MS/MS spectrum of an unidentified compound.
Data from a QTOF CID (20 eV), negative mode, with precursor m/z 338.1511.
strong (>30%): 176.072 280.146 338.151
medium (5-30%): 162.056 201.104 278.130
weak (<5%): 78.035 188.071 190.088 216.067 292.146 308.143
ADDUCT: [M-H]-
FORMULA: C19H21N3O3
SMILES: CC(NC(=O)COc1cccc(N2CCCC2=O)c1)c1cccnc1
